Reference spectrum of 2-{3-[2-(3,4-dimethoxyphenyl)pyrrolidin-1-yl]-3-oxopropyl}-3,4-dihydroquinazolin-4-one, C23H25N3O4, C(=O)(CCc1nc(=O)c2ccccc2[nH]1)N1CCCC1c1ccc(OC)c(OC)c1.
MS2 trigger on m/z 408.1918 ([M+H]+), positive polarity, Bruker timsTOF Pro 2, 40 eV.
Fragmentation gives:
201.0669 100 C11H9N2O2+
173.0717 30 C10H9N2O+
191.1077 19 C12H15O2+
160.0892 5
CCS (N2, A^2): 201.9
